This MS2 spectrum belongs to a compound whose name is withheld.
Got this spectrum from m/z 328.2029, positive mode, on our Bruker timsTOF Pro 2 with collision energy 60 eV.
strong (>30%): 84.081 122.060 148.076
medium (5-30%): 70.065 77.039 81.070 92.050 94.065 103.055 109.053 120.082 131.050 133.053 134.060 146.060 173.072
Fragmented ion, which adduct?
[M+H]+
Which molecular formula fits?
C19H25N3O2
Resolved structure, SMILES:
N#CC1CCCC(Nc2cccc(OCC(=O)N3CCCC3)c2)C1
Q: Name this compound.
3-({3-[2-oxo-2-(pyrrolidin-1-yl)ethoxy]phenyl}amino)cyclohexane-1-carbonitrile
